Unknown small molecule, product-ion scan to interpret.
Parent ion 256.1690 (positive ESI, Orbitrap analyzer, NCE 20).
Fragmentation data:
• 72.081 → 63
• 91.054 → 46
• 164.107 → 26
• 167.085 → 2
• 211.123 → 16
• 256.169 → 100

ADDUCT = [M]+
PRECURSOR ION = C17H22NO+
NEUTRAL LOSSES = C7H8 (toluene) to 164.107
FORMULA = C17H22NO+
GROUPS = quaternary ammonium, benzene ring
SMILES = C[N+](C)(CCOc1ccccc1)Cc1ccccc1
NAME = Bephenium
